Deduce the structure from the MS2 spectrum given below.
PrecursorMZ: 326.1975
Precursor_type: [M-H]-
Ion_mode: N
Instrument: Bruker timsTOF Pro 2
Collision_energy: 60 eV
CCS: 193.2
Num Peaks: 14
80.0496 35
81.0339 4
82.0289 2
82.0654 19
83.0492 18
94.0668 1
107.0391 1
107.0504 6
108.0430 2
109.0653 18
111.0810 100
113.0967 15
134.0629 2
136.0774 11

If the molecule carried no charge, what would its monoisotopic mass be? 327.2046. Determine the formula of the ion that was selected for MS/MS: C17H28NO5-. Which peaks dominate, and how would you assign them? 111.0810 C7H11O-; 82.0654 C5H8N-; 80.0496 C5H6N-. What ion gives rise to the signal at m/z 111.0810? C7H11O-. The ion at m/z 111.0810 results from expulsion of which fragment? C10H17NO4. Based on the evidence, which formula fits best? C17H29NO5. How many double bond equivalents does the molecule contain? 4. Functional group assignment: carboxylic acid, amide, methoxy, pyrrolidine. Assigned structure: C1N(C(=O)C(C)OC2CCCCCC2)CCC1(COC)C(=O)O. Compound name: 1-[2-(cycloheptyloxy)propanoyl]-3-(methoxymethyl)pyrrolidine-3-carboxylic acid.
